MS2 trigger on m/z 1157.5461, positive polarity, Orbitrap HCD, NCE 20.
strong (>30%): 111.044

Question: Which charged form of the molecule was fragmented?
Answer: [M+NH4]+
Question: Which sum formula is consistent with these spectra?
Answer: C20H14I6N2O6
Question: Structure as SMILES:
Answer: O=C(CCCCC(=O)Nc1c(I)cc(I)c(C(=O)O)c1I)Nc1c(I)cc(I)c(C(=O)O)c1I
Question: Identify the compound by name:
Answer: Iodipamide
